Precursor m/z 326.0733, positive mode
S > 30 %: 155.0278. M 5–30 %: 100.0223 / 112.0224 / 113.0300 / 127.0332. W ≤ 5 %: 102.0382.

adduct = [M+H]+
candidate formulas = C14H16ClN3O2S (+2.6 ppm), C15H14F2NO3P (-5.9 ppm), C11H17ClF5NS (-9.3 ppm), C19H16ClNS (-9.8 ppm); 82 CHNOPSFCl formulas within 10 ppm
formula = C14H16ClN3O2S
fragments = 155.0278 C6H7N2OS+, 127.0332 C5H7N2S+, 112.0224 C5H6NS+
smiles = Cc1ncsc1CNC(=O)NCCOc1ccc(Cl)cc1
instrument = Bruker timsTOF Pro 2
collision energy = 40 eV
ccs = 164.3
